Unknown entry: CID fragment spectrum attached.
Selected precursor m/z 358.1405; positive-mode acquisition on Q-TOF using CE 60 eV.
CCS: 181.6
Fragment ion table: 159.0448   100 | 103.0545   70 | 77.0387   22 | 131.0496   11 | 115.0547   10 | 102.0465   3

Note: [M+H]+ assumed; M = 358.1405 - 1.0073 = 357.1332 Da.
Mass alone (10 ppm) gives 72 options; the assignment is C18H19N3O5, error +2.1 ppm, RDBE 11.
Fragment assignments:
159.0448 C10H7O2+, loss of C8H13N3O3
131.0496 C9H7O+, loss of C9H13N3O4
115.0547 C9H7+, loss of C9H13N3O5
103.0545 C8H7+, loss of C10H13N3O5
102.0465 C8H6+, loss of C10H14N3O5
77.0387 C6H5+, loss of C12H15N3O5; phenyl
Parts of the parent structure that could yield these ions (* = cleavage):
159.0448 *C(=O)c1oc2ccccc2c1C
131.0496 *c1oc2ccccc2c1C
What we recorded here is 3-[5-(methoxymethyl)-1,2,4-oxadiazol-3-yl]-4-(3-methyl-1-benzofuran-2-carbonyl)morpholine, with formula C18H19N3O5 and SMILES COCc1nc(C2COCCN2C(=O)c2oc3ccccc3c2C)no1.
